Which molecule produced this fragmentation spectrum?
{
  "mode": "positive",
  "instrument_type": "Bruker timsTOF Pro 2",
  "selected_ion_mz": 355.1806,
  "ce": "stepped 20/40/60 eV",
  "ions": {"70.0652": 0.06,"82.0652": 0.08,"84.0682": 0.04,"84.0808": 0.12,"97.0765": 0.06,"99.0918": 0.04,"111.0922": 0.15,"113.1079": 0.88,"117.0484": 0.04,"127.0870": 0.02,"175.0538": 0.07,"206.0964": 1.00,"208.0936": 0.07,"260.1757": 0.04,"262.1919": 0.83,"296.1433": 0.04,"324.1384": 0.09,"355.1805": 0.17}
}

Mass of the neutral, [M+H]+ basis: 355.1806 - 1.0073 = 354.1733 Da
Within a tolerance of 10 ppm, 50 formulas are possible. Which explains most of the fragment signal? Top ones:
C14H20F2N8O +1.4 ppm, 76%
C16H26N4O3S +2.2 ppm, 98%
C11H24F2N8OS -8.1 ppm, 94%
With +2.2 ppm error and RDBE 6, C16H26N4O3S fits the fragments better than the alternatives.
Given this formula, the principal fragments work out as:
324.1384 C15H22N3O3S+, loss of methylamine (CH5N)
262.1919 C15H24N3O+, loss of CH3NO2S
113.1079 C6H13N2+, loss of C10H14N2O3S
111.0922 C6H11N2+, loss of C10H16N2O3S
84.0808 C5H10N+, loss of C11H17N3O3S
Structural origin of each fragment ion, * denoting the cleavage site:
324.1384 *S(=O)(=O)N1CCN(C(C)C(=O)Nc2ccc(CC)cc2)CC1
262.1919 *N1CCN(C(C)C(=O)Nc2ccc(CC)cc2)CC1
113.1079 *C(C)N1CCN(*)CC1
111.0922 *C(C)N1CCN(*)CC1
Spectrum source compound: CCc1ccc(NC(=O)C(C)N2CCN(S(=O)(=O)NC)CC2)cc1, C16H26N4O3S.
